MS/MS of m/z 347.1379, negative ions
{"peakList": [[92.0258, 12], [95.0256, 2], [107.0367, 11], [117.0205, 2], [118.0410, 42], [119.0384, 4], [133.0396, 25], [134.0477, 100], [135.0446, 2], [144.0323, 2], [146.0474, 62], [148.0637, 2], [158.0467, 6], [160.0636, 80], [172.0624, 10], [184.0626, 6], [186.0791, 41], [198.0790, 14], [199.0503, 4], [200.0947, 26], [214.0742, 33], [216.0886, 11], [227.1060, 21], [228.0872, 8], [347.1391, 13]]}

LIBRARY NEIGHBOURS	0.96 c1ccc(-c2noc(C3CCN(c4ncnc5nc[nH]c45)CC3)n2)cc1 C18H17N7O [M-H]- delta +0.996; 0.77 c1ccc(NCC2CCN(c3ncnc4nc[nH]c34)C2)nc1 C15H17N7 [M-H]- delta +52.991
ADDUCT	[M-H]-
NEUTRAL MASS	348.1447
CANDIDATE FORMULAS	C14H25FN4OS2 (-0.6 ppm), C17H16N8O (+1.3 ppm), C19H25ClN2S (+7.1 ppm); 67 CHNOPSFCl formulas within 10 ppm
FORMULA	C17H16N8O
FRAGMENTS	200.0947 C10H10N5-, 186.0791 C9H8N5-, 172.0624 C8H6N5-, 160.0636 C7H6N5-, 146.0474 C6H4N5-, 134.0477 C5H4N5-, 133.0396 C7H5N2O-, 118.0410 C6H4N3-
DIAGNOSTIC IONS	134.0477 = deprotonated adenine
SMILES	c1ccc(-c2noc(C3CCN(c4ncnc5nc[nH]c45)CC3)n2)nc1
INSTRUMENT	Bruker timsTOF Pro 2
COLLISION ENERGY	40 eV
CCS	192.6
